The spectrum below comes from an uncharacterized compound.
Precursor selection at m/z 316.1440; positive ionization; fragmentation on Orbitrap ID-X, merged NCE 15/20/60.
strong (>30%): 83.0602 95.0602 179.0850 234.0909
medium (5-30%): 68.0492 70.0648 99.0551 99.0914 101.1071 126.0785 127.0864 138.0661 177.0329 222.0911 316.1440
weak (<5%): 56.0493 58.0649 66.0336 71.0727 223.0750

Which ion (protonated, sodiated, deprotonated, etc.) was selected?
[M+H]+
Formula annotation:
C12H21N5O3S
Which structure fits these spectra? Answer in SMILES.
Cc1[nH]ncc1CNC(=O)N1CCCN(S(C)(=O)=O)CC1
